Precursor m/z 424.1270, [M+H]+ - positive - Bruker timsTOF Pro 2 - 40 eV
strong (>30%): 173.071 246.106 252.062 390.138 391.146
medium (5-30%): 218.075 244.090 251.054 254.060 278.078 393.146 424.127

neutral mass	423.1188
formula	C21H21N5OS2
precursor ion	C21H22N5OS2+
rdbe	14
groups	thioether, benzene ring, thiophene, pyrimidine
smiles	CC1CCc2c(sc3nc(SC(C)c4nc5ccccc5c(=O)[nH]4)nc(N)c23)C1
